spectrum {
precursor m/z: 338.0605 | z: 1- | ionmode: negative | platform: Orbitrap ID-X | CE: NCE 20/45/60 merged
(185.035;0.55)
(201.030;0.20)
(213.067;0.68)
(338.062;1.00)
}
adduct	[M-H]-
neutral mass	339.0678
formula	C17H13N3O3S
rdbe	13
smiles	CCn1c(=O)c(-c2nc(-c3cccs3)no2)c(O)c2ccccc21
name	1-ETHYL-4-HYDROXY-3-[3-(THIOPHEN-2-YL)-1,2,4-OXADIAZOL-5-YL]-1,2-DIHYDROQUINOLIN-2-ONE
